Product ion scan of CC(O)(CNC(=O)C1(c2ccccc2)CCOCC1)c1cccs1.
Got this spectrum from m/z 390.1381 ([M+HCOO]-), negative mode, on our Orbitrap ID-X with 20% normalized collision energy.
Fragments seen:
mz 44.9977; h 29.4 | mz 260.1281; h 92.8 | mz 344.1317; h 100.0
